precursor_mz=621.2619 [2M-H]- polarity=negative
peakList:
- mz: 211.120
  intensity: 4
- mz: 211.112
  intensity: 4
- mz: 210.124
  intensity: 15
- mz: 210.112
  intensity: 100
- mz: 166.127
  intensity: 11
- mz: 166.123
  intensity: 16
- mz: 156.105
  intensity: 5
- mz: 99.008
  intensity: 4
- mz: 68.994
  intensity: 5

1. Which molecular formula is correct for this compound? C13H20F3NO4
2. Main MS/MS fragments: 210.112 C11H16NO3-; 166.123 C10H16NO-; 68.994 CF3-
3. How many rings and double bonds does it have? 3
4. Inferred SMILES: C(OCCC(=O)N1CCCCC1CCC(=O)O)C(F)(F)F
5. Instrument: Bruker timsTOF Pro 2
6. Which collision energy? 60 eV
7. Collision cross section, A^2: 235.6
